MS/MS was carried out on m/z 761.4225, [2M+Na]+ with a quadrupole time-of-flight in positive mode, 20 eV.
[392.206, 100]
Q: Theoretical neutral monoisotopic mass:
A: 369.2165
Q: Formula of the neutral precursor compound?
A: C20H27N5O2
Q: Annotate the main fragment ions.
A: 392.206 C20H27N5NaO2+
Q: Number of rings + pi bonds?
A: 10
